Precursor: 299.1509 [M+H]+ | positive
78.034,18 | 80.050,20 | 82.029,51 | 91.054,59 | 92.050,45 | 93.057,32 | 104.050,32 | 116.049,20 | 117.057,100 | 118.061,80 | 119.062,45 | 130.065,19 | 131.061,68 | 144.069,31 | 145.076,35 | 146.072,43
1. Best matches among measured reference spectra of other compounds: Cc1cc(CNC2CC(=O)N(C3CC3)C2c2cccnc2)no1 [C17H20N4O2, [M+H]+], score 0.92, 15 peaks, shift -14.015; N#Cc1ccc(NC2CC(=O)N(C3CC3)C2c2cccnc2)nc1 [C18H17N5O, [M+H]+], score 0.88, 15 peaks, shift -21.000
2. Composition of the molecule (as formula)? C16H18N4O2
3. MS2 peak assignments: 131.061 C8H7N2+; 119.062 C7H7N2+; 117.057 C8H7N+; 92.050 C6H6N+; 82.029 C4H4NO+
4. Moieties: lactam, secondary amine, pyridine
5. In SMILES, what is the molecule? O=C1CC(NCc2ccon2)C(c2cccnc2)N1C1CC1
6. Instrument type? Bruker timsTOF Pro 2
7. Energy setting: 60 eV
8. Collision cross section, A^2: 170.9
